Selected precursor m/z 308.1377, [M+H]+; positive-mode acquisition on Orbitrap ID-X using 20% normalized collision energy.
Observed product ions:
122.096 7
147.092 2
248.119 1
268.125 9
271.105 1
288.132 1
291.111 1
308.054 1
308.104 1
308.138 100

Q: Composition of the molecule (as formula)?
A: C16H16F3N3
Q: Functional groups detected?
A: aniline nitrogen, guanidine, benzene ring, trifluoromethyl
Q: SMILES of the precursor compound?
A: Cc1cc(C)cc(NC(N)=Nc2ccccc2C(F)(F)F)c1
Q: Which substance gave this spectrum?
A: 1A-116
